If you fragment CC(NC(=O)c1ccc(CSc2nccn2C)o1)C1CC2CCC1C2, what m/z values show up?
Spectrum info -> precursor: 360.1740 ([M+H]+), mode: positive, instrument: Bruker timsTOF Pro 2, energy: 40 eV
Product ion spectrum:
strong (>30%): 81.034 [C5H5O+] 121.102 [C9H13+] 124.040 [C6H6NO2+]
medium (5-30%): 93.070 [C7H9+] 246.150 [C15H20NO2+] 218.154 [C14H20NO+] 79.054 [C6H7+] 96.044 [C5H6NO+] 228.139 [C15H18NO+]
weak (<5%): 152.071 [C8H10NO2+] 79.018 [C5H3O+] 83.049 [C5H7O+] 108.021 151.063 [C8H9NO2+]
